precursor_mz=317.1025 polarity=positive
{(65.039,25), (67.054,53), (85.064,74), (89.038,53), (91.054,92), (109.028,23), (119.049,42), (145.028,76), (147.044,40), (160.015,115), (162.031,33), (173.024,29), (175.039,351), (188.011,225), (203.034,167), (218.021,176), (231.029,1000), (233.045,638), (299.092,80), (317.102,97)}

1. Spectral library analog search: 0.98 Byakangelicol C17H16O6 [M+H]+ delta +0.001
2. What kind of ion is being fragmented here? [M+H]+
3. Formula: C17H16O6
4. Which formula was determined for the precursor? C17H17O6+
5. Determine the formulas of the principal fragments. 233.045 C12H9O5+; 231.029 C12H7O5+; 175.039 C10H7O3+
6. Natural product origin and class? Shikimates and Phenylpropanoids; Coumarins; Furocoumarins
7. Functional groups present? alcohol, methoxy, benzene ring, furan
8. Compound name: Apaensin
9. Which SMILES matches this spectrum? C=C(C)C(O)COc1c2ccoc2c(OC)c2oc(=O)ccc12
10. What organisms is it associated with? Angelica dahurica
11. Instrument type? Orbitrap ID-X
12. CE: NCE 15/20/60 merged
